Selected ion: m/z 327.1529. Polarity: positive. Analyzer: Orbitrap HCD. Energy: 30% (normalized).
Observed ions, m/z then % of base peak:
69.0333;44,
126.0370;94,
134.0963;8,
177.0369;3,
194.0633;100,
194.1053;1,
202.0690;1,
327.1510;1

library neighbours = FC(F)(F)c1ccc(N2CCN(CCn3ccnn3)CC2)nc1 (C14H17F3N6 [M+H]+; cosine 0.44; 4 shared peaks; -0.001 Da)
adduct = [M+H]+
candidate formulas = C19H22N2OS (+1.0 ppm), C17H24FO3P (+2.8 ppm), C10H23ClN6O4 (-4.0 ppm), C13H25Cl2FN4 (+4.9 ppm); 21 CHNOPSFCl formulas within 5 ppm
formula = C19H22N2OS
fragments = 194.0633 C10H12NOS+, 126.0370 C6H8NS+, 69.0333 C4H5O+
smiles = c1cscc1C(CNC(=O)C1CC1)N1CCc2ccccc2C1
